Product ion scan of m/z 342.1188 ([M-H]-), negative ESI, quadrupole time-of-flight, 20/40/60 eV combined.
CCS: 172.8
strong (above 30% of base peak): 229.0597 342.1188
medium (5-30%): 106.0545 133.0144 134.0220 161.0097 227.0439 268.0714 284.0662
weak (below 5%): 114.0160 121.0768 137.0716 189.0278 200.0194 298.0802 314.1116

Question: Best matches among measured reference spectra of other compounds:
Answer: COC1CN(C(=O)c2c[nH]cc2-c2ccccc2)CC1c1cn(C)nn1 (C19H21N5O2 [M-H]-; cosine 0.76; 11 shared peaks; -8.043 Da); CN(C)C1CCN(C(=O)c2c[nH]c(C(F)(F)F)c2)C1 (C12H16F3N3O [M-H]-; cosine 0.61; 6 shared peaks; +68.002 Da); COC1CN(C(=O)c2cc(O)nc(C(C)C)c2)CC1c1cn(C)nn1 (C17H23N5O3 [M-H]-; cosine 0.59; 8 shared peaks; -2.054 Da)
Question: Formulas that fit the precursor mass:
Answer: C14H16F3N5O2 (+1.4 ppm), C12H21F3N3O3P (-3.5 ppm), C14H19F2N5OS (-5.1 ppm), C13H26FNO4S2 (-7.7 ppm), C14H21F4NO2S (+9.2 ppm); 61 CHNOPSFCl formulas within 10 ppm
Question: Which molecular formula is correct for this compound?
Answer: C14H16F3N5O2
Question: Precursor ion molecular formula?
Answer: C14H15F3N5O2-
Question: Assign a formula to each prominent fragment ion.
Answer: 229.0597 C10H8F3N2O-; 227.0439 C10H6F3N2O-; 134.0220 C5H3F3N-
Question: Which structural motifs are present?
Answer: amide, methoxy, pyrrolidine, trifluoromethyl
Question: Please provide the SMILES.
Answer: COC1CN(C(=O)c2c[nH]c(C(F)(F)F)c2)CC1c1cn(C)nn1
